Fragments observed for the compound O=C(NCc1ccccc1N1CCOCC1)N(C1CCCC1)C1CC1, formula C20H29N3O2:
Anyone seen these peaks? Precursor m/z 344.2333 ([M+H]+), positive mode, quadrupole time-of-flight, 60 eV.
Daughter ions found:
30-100% | 118.066 [C8H8N+] 148.113 [C10H14N+] 146.097 [C10H12N+] 120.081 [C8H10N+] 91.055 [C7H7+] 176.108 [C11H14NO+] 131.073 [C9H9N+] 117.058 [C8H7N+]
Collision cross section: 182.7
